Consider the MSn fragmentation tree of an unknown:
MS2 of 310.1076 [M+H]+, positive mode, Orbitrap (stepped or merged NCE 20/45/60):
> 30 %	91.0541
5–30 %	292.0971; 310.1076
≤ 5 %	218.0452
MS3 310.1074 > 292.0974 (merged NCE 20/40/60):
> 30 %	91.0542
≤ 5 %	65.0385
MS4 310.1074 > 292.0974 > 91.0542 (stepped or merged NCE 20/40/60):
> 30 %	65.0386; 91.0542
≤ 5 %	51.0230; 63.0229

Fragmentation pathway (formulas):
C18H16NO4+ -(H2O)-> C18H14NO3+ -(C11H7NO3)-> C7H7+
Q: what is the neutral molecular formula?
C18H15NO4
Molecular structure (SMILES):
CN(Cc1ccccc1)c1ccc2cc(C(=O)O)c(=O)oc2c1
Compound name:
7ACC2
